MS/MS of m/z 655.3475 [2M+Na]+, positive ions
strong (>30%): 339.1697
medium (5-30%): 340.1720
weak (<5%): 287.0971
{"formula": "C18H24N2O3", "instrument": "Bruker timsTOF Pro 2", "collision_energy": "20/40/60 eV combined", "ccs": "248.5"}
